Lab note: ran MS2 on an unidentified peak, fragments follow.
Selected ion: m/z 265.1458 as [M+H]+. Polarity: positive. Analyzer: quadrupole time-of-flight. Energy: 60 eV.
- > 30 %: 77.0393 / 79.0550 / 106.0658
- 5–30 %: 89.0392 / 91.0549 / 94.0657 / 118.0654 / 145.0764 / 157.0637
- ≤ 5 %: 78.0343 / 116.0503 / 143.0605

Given [M+H]+, one obtains M = 265.1458 - 1.0073 = 264.1385 Da.
10 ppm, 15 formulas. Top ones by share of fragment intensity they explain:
C13H17FN4O -0.4 ppm, 100%
C15H21ClN2 -3.0 ppm, 96%
C16H16N4 +3.9 ppm, 100%
C13H20N4S -8.9 ppm, 100%
C15H20O4 +9.0 ppm, 65%
Tied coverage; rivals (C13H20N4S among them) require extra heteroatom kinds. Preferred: C16H16N4, +3.9 ppm, RDBE 11.
Given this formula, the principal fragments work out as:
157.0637 C9H7N3+, loss of C7H10N
145.0764 C9H9N2+, loss of C7H8N2
106.0658 C7H8N+, loss of C9H9N3
94.0657 C6H8N+, loss of C10H9N3
91.0549 C7H7+, loss of C9H10N4
89.0392 C7H5+, loss of C9H12N4
77.0393 C6H5+, loss of C10H12N4; phenyl
Record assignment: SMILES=Cc1ccc2ncnc(NCc3cccc(C)n3)c2c1; formula=C16H16N4
